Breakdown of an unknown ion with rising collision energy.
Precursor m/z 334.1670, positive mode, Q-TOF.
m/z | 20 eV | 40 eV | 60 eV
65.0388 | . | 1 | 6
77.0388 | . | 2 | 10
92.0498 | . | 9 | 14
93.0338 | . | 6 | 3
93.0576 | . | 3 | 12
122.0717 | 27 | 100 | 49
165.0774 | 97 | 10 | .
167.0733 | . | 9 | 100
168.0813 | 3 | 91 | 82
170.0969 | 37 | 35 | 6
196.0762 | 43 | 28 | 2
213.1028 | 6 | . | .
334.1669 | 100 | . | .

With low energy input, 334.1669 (C19H20N5O+) is the prominent product ion; with high energy input, 167.0733 (C12H9N+) is.
ADDUCT: [M+H]+
FORMULA: C19H19N5O
SMILES: O=C(NC1CCCn2ncnc21)N(c1ccccc1)c1ccccc1
